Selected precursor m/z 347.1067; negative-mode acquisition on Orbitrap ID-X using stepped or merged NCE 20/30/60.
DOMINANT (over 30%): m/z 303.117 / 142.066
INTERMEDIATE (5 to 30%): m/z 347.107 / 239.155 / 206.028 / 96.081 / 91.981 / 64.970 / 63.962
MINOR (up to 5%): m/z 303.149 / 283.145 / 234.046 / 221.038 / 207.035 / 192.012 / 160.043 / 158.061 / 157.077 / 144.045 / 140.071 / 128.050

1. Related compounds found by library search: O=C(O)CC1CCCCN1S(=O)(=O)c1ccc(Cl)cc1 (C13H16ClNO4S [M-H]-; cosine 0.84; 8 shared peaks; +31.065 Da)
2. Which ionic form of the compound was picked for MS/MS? [M-H]-
3. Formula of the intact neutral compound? C17H20N2O4S
4. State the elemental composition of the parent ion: C17H19N2O4S-
5. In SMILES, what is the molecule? CCC1C(C(=O)O)CCN1S(=O)(=O)c1c(C)ccc2cccnc12
